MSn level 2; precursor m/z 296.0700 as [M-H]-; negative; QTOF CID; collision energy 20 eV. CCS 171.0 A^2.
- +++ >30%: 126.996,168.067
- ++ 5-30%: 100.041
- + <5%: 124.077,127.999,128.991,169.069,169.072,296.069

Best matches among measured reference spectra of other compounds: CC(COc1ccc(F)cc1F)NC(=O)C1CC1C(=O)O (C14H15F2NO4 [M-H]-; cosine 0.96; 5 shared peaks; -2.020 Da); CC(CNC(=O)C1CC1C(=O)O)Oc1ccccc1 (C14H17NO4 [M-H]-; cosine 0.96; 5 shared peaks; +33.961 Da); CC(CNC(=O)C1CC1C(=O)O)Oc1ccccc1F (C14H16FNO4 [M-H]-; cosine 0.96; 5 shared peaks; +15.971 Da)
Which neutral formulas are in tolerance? C14H16ClNO4 (+1.7 ppm), C12H15N3O4S (-3.5 ppm), C10H20NO5PS (-9.1 ppm); 47 CHNOPSFCl formulas within 10 ppm
Formula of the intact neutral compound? C14H16ClNO4
Determine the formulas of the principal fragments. 168.067 C8H10NO3-, 126.996 C6H4ClO-, 124.077 C7H10NO-, 100.041 C4H6NO2-
Propose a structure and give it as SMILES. O=C(CCCOc1ccccc1Cl)NC1(C(=O)O)CC1
